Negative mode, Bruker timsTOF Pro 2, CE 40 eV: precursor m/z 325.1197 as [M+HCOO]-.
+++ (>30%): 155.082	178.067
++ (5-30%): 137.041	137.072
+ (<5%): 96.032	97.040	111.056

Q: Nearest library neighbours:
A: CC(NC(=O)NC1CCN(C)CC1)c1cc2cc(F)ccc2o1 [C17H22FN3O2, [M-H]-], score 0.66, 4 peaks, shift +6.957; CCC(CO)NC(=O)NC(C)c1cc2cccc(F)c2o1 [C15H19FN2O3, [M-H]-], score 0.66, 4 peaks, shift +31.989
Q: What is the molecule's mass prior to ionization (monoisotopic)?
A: 280.1223
Q: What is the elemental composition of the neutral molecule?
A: C14H17FN2O3
Q: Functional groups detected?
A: alcohol, urea, benzene ring, furan, aryl fluoride
Q: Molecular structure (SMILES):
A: CC(O)CNC(=O)NC(C)c1cc2cccc(F)c2o1
